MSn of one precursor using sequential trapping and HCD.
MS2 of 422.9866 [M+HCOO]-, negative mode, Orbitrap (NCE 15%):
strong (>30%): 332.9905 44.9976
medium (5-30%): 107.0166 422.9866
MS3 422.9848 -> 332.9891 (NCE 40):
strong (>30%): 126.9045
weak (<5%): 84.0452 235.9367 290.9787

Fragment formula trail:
C13H13FIN2O5- -(C2H2O4)-> C11H11FIN2O-
Candidate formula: C12H12FIN2O3. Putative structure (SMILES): CC(=O)NCC1CN(c2ccc(I)c(F)c2)C(=O)O1.
